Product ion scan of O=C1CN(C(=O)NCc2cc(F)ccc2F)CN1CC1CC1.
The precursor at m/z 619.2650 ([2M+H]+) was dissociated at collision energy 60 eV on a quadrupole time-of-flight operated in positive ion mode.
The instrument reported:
strong (>30%): 84.0817 141.1030 87.0559
medium (5-30%): 227.0627 96.0816
weak (<5%): 99.0548
Ion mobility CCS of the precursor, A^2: 241.1
